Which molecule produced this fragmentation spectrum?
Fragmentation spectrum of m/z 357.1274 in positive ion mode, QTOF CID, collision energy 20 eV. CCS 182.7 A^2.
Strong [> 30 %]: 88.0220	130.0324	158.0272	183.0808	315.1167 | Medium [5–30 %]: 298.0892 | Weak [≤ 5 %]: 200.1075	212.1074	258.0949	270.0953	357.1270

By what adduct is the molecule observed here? [M+H]+. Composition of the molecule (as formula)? C19H20N2O3S. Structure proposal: CC(=O)N1CSCC1C(=O)NCc1cccc(Oc2ccccc2)c1. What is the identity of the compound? (4R)-3-acetyl-N-[(3-phenoxyphenyl)methyl]-1,3-thiazolidine-4-carboxamide.
